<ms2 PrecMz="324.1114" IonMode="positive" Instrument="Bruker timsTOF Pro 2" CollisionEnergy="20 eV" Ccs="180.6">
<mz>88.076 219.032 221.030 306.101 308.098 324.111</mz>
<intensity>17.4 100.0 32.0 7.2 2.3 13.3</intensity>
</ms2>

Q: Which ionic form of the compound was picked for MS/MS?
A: [M+H]+
Q: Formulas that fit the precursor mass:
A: C15H18ClN3O3 (+1.4 ppm), C21H13N3O (-5.4 ppm), C13H17ClF3N3O (+9.0 ppm); 55 CHNOPSFCl formulas within 10 ppm
Q: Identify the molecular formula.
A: C15H18ClN3O3
Q: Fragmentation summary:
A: 306.101 C15H17ClN3O2+; 219.032 C11H8ClN2O+; 88.076 C4H10NO+
Q: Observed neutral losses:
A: H2O (water) to 306.101
Q: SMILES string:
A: c1(C(=O)NC(C)(CO)CO)cn(-c2ccc(Cl)cc2)nc1C
